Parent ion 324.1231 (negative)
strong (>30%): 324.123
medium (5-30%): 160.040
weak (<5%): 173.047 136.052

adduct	[M-H]-
formula	C19H19NO4
smiles	O(C)c1ccc(CCNc2cc(=O)oc3ccccc23)cc1OC
instrument	Orbitrap ID-X
collision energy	NCE 20%
